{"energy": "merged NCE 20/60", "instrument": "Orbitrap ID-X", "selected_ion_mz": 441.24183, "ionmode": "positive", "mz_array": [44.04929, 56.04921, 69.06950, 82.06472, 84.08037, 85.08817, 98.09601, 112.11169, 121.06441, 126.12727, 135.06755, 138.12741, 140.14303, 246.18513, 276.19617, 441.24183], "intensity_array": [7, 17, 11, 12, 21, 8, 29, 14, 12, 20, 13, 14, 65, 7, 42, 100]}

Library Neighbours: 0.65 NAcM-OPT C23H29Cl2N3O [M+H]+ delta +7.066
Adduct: [M+H]+
Neutral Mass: 440.2345
Candidate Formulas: C22H36N2O5S (+0.1 ppm), C12H32ClF3N10O2 (-1.1 ppm), C25H41ClS2 (+1.7 ppm), C19H34F2N2O7 (+2.6 ppm); 55 CHNOPSFCl formulas within 5 ppm
Formula: C22H36N2O5S
Rdbe: 6
Class: Organic acids and derivatives > Carboxylic acids and derivatives > Amino acids, peptides, and analogues
Name: tirofiban
Smiles: CCCCS(=O)(=O)NC(Cc1ccc(OCCCCC2CCNCC2)cc1)C(=O)O
